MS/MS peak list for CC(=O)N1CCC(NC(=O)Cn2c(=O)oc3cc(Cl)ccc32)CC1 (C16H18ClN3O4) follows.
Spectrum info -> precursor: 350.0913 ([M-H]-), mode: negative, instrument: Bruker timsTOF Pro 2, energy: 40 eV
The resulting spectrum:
Peak m/z  RelativeIntensity  assignment
111.0006  4
117.0224  4
138.0112  3  C7H5ClN-
142.0060  3  C6H5ClNO-
144.0329  5
154.0067  100  C7H5ClNO-
167.9862  10  C7H3ClNO2-
180.0100  5
182.0017  14  C8H5ClNO2-
CCS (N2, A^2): 186.7
